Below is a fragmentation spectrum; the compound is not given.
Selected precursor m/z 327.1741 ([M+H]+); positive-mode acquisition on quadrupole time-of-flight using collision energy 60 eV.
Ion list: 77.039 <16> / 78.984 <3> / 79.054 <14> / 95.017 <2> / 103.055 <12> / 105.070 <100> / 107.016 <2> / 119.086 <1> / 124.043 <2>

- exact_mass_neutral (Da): 326.1664
- Ion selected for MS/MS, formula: C16H27N2O3S+
- Calculated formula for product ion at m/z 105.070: C8H9+
- Loss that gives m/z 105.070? C8H18N2O3S
- Motif-indicating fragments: 77.039 = phenyl
- Proposed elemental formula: C16H26N2O3S
- Which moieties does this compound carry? urea, benzene ring
- Which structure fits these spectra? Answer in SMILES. C(C)(C)CC(NC(=O)NCCS(C)(=O)=O)c1ccccc1C
